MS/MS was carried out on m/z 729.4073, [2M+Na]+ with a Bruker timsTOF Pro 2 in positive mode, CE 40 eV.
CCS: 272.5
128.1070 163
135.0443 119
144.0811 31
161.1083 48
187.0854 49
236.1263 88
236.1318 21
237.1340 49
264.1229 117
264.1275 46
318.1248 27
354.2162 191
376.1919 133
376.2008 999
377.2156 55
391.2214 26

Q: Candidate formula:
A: C21H27N3O2
Q: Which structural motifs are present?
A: amide, benzene ring, pyrazole
Q: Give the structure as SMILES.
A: CC(C)n1cc(C2OCCC2C(=O)N2CCCc3ccccc3C2)cn1
